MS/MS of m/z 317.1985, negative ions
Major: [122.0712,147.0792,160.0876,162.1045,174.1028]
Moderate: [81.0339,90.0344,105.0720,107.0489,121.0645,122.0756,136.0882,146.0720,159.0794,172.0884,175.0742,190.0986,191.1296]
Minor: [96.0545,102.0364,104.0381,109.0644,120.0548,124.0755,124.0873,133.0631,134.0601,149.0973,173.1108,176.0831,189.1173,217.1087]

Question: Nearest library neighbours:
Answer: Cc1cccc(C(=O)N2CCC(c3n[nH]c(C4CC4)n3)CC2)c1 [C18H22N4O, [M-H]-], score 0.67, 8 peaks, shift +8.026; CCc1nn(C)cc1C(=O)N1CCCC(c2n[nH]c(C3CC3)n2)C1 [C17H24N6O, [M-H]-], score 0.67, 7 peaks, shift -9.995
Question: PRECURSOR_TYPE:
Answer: [M-H]-
Question: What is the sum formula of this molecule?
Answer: C17H26N4O2
Question: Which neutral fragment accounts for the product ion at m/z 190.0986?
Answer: C7H13NO
Question: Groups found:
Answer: amide, alcohol
Question: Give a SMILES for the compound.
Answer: CCc1nnc(C2CC(O)C(CNC(=O)C(C)=C3CCC3)C2)[nH]1
Question: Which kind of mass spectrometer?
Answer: Bruker timsTOF Pro 2
Question: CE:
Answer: 60 eV
Question: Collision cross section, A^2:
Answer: 186.7
